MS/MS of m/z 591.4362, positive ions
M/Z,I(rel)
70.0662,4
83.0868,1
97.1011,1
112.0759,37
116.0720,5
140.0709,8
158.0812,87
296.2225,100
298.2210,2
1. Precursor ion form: [2M+H]+
2. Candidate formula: C17H29NO3
3. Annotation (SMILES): CC(=O)N1CCCC1C(=O)OC1CCC(C(C)(C)C)CC1
4. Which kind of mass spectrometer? Bruker timsTOF Pro 2
5. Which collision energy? stepped 20/40/60 eV
6. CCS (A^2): 275.1
